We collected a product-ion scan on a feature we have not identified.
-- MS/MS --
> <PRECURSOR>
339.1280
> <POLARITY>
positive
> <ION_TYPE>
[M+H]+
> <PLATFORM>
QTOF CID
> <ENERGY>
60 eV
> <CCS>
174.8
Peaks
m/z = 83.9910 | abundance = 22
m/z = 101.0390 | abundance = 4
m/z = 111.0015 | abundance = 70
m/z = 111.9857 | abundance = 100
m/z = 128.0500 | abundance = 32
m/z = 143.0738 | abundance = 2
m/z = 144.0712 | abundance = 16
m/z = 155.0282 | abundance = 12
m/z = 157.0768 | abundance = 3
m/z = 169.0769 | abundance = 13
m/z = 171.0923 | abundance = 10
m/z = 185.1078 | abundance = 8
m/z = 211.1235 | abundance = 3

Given [M+H]+, one obtains M = 339.1280 - 1.0073 = 338.1207 Da.
Mass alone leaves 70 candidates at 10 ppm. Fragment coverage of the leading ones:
C15H19FN4O2S -1.6 ppm, 100%
C18H18N4OS +1.7 ppm, 100%
C15H16F2N4O3 +5.0 ppm, 100%
Tie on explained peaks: C18H18N4OS vs C15H16F2N4O3. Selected C18H18N4OS at +1.7 ppm, RDBE 12.
Here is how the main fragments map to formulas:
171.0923 C11H11N2+, loss of C7H8N2OS
169.0769 C11H9N2+, loss of C7H10N2OS
155.0282 C6H7N2OS+, loss of C12H12N2
128.0500 C9H6N+, loss of C9H13N3OS
111.9857 C4H2NOS+, loss of C14H17N3
111.0015 C4H3N2S+, loss of C14H16N2O
83.9910 C3H2NS+, loss of C15H17N3O
Correct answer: C1CN(c2ccc3ccccc3n2)CC(C)N1C(=O)c1cscn1 with formula C18H18N4OS
